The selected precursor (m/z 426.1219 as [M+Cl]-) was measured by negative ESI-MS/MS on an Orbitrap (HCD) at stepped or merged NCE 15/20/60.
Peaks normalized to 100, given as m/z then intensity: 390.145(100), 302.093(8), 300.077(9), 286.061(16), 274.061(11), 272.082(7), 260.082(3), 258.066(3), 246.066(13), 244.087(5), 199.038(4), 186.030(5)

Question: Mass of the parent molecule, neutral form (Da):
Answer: 391.1532
Question: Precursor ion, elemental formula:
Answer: C22H21ClN3O4-
Question: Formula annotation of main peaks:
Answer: 390.145 C22H20N3O4-
Question: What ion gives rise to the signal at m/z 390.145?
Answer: C22H20N3O4-
Question: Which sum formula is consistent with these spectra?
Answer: C22H21N3O4
Question: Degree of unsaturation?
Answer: 14
Question: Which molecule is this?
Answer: Icotinib
Question: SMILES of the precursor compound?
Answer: C#Cc1cccc(Nc2ncnc3cc4c(cc23)OCCOCCOCCO4)c1
